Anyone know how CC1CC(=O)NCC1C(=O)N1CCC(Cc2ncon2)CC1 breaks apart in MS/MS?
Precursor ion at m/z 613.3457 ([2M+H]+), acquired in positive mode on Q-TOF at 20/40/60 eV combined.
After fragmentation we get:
ABUNDANT, above 30% of base peak: m/z 307.177 [C15H23N4O3+]
LESS ABUNDANT, 5-30%: m/z 168.114 [C8H14N3O+]	278.151 [C14H20N3O3+]
LOW ABUNDANCE, below 5%: m/z 112.076 [C6H10NO+]	250.156 [C13H20N3O2+]	264.171 [C14H22N3O2+]
